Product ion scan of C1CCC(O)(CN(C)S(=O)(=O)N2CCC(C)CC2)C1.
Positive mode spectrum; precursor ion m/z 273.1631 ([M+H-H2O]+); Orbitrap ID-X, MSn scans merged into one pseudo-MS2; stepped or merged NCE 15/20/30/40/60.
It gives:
56.0494 154 C3H6N+
60.9865 250
78.9970 457
81.0697 296 C6H9+
97.0076 184
98.0964 332 C6H12N+
106.9919 220
108.0113 138 C2H6NO2S+
110.0963 140 C7H12N+
157.0109 380
166.9954 999
194.9903 802
205.1006 219 C8H17N2O2S+
273.1636 451 C13H25N2O2S+
